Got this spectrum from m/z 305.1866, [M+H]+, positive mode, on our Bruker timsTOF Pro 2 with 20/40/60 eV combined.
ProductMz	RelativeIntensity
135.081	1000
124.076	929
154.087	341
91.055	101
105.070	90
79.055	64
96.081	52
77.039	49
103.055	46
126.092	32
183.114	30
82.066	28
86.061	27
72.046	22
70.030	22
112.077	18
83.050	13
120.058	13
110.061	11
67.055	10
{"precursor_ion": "C17H25N2O3+", "fragments": "154.087 C8H12NO2+, 135.081 C9H11O+, 124.076 C7H10NO+, 105.070 C8H9+, 91.055 C7H7+", "formula": "C17H24N2O3", "rdbe": "7", "groups": "methoxy; urea; benzene ring; morpholine", "smiles": "COc1ccc(CNC(=O)N2CCOCC2C2CC2)c(C)c1"}
